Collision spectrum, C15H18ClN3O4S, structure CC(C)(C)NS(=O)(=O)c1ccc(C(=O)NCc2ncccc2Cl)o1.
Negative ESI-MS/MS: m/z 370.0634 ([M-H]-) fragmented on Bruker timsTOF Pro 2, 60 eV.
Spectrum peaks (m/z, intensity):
116.0491 71
120.0121 90 C3H6NO2S-
141.0450 61
143.0610 61
144.0474 30 C6H10NOS-
153.0465 35 C10H5N2-
169.0401 55 C10H5N2O-
171.0569 100 C10H7N2O-
Ion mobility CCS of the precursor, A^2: 188.6
